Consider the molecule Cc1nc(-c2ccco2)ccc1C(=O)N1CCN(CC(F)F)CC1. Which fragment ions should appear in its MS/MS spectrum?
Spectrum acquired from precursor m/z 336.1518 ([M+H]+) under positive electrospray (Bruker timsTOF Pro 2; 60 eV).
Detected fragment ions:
big peaks, >30%: m/z 158.061 130.066 103.055
mid-size peaks, 5-30%: m/z 131.050 77.039 186.056 157.053 117.058
Ion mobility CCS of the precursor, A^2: 182.4
